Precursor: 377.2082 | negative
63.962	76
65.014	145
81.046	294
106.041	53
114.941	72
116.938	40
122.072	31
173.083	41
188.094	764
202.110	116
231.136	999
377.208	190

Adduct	[M-H]-
Candidate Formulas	C20H36ClFOS (-1.2 ppm), C23H35ClS (+1.8 ppm), C21H26N6O (-3.5 ppm), C23H29F3O (-4.2 ppm), C11H29F3N8OS (+4.7 ppm); 25 CHNOPSFCl formulas within 5 ppm
Formula	C21H26N6O
Fragments	231.136 C11H15N6-; 202.110 C10H12N5-; 188.094 C9H10N5-; 81.046 C4H5N2-; 65.014 C3HN2-
Smiles	C(CCc1ccccc1)C(=O)NCCNc1cc(-n2ccnc2C)nc(C)n1
Instrument	Orbitrap ID-X, MSn scans merged into one pseudo-MS2
Collision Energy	merged NCE 20/40/45/60
